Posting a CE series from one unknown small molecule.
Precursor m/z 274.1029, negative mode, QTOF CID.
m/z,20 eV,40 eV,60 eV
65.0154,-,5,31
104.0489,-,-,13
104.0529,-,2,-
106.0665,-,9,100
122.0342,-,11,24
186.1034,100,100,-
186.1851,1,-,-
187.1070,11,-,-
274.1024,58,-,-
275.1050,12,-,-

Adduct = [M-H]-
Fragments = 186.1034 C11H12N3-, 122.0342 C5H4N3O-
Formula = C14H17N3OS
Smiles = CSCC(=O)Nc1cc(C)nn1-c1ccc(C)cc1
